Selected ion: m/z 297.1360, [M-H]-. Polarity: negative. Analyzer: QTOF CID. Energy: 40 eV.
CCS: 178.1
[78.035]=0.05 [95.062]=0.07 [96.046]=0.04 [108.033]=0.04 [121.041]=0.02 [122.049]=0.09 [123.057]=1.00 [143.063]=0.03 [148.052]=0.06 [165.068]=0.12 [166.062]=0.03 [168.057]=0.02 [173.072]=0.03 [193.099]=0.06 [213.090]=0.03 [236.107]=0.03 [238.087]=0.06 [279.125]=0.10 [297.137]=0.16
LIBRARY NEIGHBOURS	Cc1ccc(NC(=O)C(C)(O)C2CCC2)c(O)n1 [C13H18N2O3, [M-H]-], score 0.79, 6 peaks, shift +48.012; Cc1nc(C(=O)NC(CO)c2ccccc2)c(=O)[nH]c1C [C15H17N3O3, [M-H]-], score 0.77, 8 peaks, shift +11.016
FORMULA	C16H18N4O2
PRECURSOR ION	C16H17N4O2-
NEUTRAL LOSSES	H2O (water) to 279.125
SMILES	Cc1nc(C(=O)NC(c2ccncc2)C2CC2)c(=O)[nH]c1C
